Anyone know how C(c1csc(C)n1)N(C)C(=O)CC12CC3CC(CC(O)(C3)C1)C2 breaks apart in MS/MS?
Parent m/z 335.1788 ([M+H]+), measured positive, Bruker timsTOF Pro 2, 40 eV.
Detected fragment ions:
# Product m/z	height	assignment
70.995	52
93.070	94	C7H9+
95.049	49	C6H7O+
107.086	58	C8H11+
112.022	999	C5H6NS+
133.102	55	C10H13+
143.064	636	C6H11N2S+
147.117	36	C11H15+
151.112	488	C10H15O+
165.128	55	C11H17O+
206.155	22	C13H20NO+
317.169	23	C18H25N2OS+
CCS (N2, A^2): 176.4
